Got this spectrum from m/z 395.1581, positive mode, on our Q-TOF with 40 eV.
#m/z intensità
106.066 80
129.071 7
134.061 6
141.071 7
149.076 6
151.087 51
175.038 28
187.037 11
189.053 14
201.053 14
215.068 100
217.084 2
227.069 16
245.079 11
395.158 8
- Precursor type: [M+H]+
- MONOISOTOPIC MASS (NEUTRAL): 394.1504
- Top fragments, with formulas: 215.068 C11H10F3O+; 175.038 C8H6F3O+; 151.087 C8H11N2O+
- Which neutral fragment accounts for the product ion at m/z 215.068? C9H12N2O2
- Which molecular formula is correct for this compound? C20H21F3N2O3
- Ring/double-bond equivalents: 10
- Does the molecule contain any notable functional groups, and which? amide; benzene ring; pyridine; trifluoromethyl
- Which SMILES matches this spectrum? O=C(CCc1ccncc1)NC1(c2cccc(OC(F)(F)F)c2)CCOCC1
- Any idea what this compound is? 3-(pyridin-4-yl)-N-{4-[3-(trifluoromethoxy)phenyl]oxan-4-yl}propanamide
